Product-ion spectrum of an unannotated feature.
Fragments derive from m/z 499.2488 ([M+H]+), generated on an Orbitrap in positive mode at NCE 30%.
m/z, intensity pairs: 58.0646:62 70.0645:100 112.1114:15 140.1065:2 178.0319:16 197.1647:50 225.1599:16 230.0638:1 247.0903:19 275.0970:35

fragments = 197.1647 C11H21N2O+; 70.0645 C4H8N+; 58.0646 C3H8N+
diagnostic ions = 70.0645 = pyrrolinium (proline/pyrrolidine immonium)
formula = C25H34N6O3S
rdbe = 12
groups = amide, secondary amine, benzene ring, pyrrolidine
smiles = CNC(C)C(=O)NC(C(=O)N1CCCC1C(=O)Nc1snnc1-c1ccccc1)C1CCCCC1
